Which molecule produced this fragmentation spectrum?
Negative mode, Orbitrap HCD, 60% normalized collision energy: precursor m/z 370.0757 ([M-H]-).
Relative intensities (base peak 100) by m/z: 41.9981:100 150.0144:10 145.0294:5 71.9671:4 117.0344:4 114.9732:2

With [M-H]- as the ion type, we get M = 370.0757 + 1.0073 = 371.0830.
Taking C19H17NO5S from the 65 candidates at 5 ppm (+0.6 ppm error, RDBE 12).
Fragment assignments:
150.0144 C8H6OS-, loss of C11H10NO4
145.0294 C9H5O2-, loss of C10H11NO3S
117.0344 C8H5O-, loss of C11H11NO4S
71.9671 C2OS-, loss of C17H16NO4
41.9981 CNO-, loss of C18H16O4S; cyanate
Each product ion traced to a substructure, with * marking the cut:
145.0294 *Cc1ccc(OCC(*)=O)cc1
117.0344 *CC(=O)c1cccc(*)c1
What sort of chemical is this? Carbonyl compounds
The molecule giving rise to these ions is COc1cccc(C(=O)COc2ccc(CC3SC(=O)NC3=O)cc2)c1 (C19H17NO5S).
